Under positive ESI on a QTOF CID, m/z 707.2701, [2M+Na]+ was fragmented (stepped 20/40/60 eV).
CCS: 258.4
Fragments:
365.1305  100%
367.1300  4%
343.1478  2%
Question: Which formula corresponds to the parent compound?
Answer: C19H22N2O2S
